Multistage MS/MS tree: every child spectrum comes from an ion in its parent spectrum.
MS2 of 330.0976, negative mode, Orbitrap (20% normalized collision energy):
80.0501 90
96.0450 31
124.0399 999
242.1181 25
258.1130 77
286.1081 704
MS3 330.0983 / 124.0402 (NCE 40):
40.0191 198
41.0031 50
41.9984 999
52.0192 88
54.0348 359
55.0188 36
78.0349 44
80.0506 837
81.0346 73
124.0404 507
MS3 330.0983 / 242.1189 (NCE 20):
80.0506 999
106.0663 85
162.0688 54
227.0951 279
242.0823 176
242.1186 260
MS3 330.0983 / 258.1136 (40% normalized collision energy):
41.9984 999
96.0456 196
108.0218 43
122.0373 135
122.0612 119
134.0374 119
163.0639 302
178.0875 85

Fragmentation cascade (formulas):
C17H16NO6-, minus C11H10O4 gives C6H6NO2-
C17H16NO6-, minus C2O4 gives C15H16NO2-
C17H16NO6-, minus C2O3 gives C15H16NO3-
Precursor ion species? [M-H]-. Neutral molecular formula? C17H17NO6. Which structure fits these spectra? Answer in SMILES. COc1cccc2c1OCC(NC(=O)c1cc(C)c(C(=O)O)o1)C2.
